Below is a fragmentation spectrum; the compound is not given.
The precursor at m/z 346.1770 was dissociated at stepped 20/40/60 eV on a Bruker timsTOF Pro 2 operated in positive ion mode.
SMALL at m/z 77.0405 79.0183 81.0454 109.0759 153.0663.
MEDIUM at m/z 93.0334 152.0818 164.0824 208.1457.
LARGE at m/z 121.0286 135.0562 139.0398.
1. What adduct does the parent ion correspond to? [M+H]+
2. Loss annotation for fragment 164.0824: C10H14O3
3. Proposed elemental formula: C18H23N3O4
4. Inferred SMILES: Cc1oc(CNC(=O)c2cc(C3CC3)n(C(C)(C)C)n2)cc1C(=O)O
